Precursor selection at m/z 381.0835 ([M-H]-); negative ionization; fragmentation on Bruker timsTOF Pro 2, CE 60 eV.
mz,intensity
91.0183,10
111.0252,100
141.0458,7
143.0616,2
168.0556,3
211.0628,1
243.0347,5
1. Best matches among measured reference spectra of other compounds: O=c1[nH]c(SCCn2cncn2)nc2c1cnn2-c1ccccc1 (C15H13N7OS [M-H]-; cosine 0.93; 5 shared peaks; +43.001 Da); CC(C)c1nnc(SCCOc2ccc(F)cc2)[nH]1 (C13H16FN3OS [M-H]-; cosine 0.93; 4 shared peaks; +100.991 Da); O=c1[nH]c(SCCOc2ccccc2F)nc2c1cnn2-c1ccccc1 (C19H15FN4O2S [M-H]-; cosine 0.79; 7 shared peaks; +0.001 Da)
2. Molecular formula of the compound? C19H15FN4O2S
3. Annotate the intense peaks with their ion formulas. 243.0347 C11H7N4OS-, 111.0252 C6H4FO-, 91.0183 C6H3O-
4. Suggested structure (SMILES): O=c1[nH]c(SCCOc2ccc(F)cc2)nc2c1cnn2-c1ccccc1
